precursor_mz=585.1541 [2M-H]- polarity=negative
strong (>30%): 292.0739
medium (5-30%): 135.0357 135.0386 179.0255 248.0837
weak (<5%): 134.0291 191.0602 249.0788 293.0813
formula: C13H12FN3O4
fragments: 292.0739 C13H11FN3O4-, 248.0837 C12H11FN3O2-, 135.0357 C7H4FN2-
rdbe: 9
smiles: O=C(O)C1COCCN1C(=O)c1cc(F)cc2[nH]cnc12
instrument: Bruker timsTOF Pro 2
collision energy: 20/40/60 eV combined
ccs: 231.6
